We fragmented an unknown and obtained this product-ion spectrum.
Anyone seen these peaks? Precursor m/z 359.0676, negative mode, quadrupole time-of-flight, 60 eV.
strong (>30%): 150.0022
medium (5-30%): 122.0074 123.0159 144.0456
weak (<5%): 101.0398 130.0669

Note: [M-H]- assumed; M = 359.0676 + 1.0073 = 360.0749 Da.
Mass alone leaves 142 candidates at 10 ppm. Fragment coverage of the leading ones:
C11H14F2N8S2 -0.6 ppm, 100%
C13H12N8O3S -1.2 ppm, 100%
C13H17F5N2S2 -1.3 ppm, 100%
C18H14F2N2O2S +1.3 ppm, 100%
C10H10F2N8O5 +1.8 ppm, 100%
Candidates C18H14F2N2O2S and C11H14F2N8S2 share identical fragment coverage; final call C18H14F2N2O2S (+1.3 ppm, RDBE 12).
Explaining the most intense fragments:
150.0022 C7H4NOS-, loss of C11H9F2NO
144.0456 C9H6NO-, loss of C9H7F2NOS
122.0074 C6H4NS-, loss of C12H9F2NO2
Bond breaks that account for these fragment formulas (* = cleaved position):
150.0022 *Sc1ccc(NC(*)=O)cc1
144.0456 *N1C(=C)c2ccccc2C1=O
122.0074 *Nc1ccc(S*)cc1
The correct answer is N-{4-[(difluoromethyl)sulfanyl]phenyl}-2-(1-methylidene-3-oxo-2,3-dihydro-1H-isoindol-2-yl)acetamide, C18H14F2N2O2S, SMILES C=C1c2ccccc2C(=O)N1CC(=O)Nc1ccc(SC(F)F)cc1.
